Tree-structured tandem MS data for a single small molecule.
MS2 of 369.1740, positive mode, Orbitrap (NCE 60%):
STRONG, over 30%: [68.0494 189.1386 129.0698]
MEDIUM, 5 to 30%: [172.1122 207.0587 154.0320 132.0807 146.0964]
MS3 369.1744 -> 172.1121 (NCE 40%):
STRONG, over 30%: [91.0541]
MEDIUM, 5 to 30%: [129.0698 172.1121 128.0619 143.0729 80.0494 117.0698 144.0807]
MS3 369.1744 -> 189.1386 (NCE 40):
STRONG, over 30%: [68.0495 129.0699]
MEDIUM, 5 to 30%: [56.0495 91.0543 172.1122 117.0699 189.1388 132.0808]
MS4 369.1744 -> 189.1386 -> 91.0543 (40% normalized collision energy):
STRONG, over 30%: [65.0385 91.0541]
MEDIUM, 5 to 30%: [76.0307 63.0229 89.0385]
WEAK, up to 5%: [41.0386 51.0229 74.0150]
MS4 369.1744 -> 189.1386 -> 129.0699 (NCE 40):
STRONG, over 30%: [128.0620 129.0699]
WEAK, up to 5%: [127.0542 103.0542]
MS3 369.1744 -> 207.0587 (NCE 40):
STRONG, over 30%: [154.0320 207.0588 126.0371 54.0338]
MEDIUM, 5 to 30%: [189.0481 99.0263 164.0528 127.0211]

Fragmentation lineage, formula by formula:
C20H25N4OS+ -(C8H11N3OS)-> C12H14N+
C20H25N4OS+ -(C8H8N2OS)-> C12H17N2+ -(C5H10N2)-> C7H7+
C20H25N4OS+ -(C8H8N2OS)-> C12H17N2+ -(C2H8N2)-> C10H9+
C20H25N4OS+ -(C10H14N2)-> C10H11N2OS+
Selected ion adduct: [M+H]+. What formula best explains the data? C20H24N4OS. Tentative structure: [nH]1c(C(C)N2CC(N)C(c3ccccc3)C2)nc2sc(C)c(C)c2c1=O.
